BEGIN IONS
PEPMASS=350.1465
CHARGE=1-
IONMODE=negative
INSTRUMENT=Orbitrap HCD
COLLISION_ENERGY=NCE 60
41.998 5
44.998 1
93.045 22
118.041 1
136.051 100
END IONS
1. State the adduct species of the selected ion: [M+HCOO]-
2. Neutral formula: C14H19N5O3
3. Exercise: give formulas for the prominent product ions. 93.045 C5H5N2-; 41.998 CNO-
4. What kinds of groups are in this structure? amide; urea; pyridine; pyrrolidine
5. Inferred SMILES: CCC(=O)N1CCC(NC(=O)Nc2ccc(C(N)=O)nc2)C1
